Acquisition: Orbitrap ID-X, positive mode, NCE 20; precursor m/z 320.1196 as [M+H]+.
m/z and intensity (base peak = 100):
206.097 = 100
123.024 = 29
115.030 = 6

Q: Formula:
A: C16H15F2N3O2
Q: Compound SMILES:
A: O=C(c1ccccc1F)N1CCC(Oc2ncc(F)cn2)CC1
